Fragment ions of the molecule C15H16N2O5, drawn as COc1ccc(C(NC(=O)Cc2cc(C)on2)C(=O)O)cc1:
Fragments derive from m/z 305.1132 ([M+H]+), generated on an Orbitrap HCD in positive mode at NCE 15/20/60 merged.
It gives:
79.0539 (34, C6H7+), 94.0410 (189, C6H6O+), 95.0489 (89, C6H7O+), 109.0645 (434, C7H9O+), 136.0756 (70, C8H10NO+), 137.0596 (248, C8H9O2+), 165.0546 (999, C9H9O3+), 259.1076 (121, C14H15N2O3+)
